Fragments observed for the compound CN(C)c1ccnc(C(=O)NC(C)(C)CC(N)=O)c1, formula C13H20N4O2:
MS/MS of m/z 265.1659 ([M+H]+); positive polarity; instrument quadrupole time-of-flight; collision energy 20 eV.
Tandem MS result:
mass/charge,INTENSITY [%],assignment
83.0496,3.5,C5H7O+
121.0766,11.1,C7H9N2+
148.0880,6.3,C8H10N3+
149.0722,8.0,C8H9N2O+
166.0981,92.2,C8H12N3O+
167.0818,3.4,
192.0777,25.2,
206.1292,100.0,C11H16N3O+
248.1402,91.9,C13H18N3O2+
265.1668,87.7,C13H21N4O2+
